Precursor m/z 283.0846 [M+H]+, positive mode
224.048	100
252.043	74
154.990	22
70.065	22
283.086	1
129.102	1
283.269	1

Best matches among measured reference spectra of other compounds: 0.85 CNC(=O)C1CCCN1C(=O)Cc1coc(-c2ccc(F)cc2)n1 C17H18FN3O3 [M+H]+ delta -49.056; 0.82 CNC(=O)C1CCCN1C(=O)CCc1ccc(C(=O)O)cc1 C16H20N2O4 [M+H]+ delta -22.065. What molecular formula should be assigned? C13H15ClN2O3. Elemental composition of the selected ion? C13H16ClN2O3+. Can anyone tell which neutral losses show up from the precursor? CH5N (methylamine) to 252.043. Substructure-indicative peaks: 70.065 = pyrrolinium (proline/pyrrolidine immonium). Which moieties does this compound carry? amide, phenol, benzene ring, pyrrolidine, aryl chloride. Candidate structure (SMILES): CNC(=O)C1CCCN1C(=O)c1ccc(O)c(Cl)c1. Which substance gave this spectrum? 1-(3-chloro-4-hydroxybenzoyl)-N-methylpyrrolidine-2-carboxamide. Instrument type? Orbitrap ID-X. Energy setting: NCE 15%.
